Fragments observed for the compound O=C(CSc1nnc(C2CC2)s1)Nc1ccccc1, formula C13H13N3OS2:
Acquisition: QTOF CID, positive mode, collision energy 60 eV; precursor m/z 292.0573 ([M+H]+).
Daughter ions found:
# intense
68.0496 / 69.0338 / 77.0391 [C6H5+] / 93.0578 [C6H7N+] / 104.0500 [C7H6N+] / 106.0654 [C7H8N+] / 132.0443 [C8H6NO+]
# moderate
79.0543 [C6H7+] / 85.0103 / 94.0654 [C6H8N+] / 95.0608 / 127.0324 [C5H7N2S+]
# faint
67.0413 / 78.0344 / 78.0467 [C6H6+] / 91.0538 / 91.0569 / 92.0497 [C6H6N+] / 123.0561
CCS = 165.2
